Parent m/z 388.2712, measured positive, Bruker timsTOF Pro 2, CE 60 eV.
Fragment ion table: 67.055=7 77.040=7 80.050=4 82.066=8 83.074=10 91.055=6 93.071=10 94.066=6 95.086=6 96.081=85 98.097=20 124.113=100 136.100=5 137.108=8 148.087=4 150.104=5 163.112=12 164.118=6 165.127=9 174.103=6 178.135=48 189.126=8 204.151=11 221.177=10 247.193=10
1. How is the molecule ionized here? [M+H]+
2. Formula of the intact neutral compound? C21H33N5O2
3. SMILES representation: CN1C2CCC1CC(N1CCN(c3cc(C(C)(C)C)nc(C(=O)O)n3)CC1)C2
